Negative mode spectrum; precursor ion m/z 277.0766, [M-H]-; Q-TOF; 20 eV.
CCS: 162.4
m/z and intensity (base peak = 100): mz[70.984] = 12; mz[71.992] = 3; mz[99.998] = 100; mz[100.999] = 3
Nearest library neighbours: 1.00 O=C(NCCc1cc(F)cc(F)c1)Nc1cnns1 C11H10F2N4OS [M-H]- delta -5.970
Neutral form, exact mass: 278.0837
Neutral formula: C12H14N4O2S
Output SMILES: O=C(Nc1cnns1)NC(CO)Cc1ccccc1
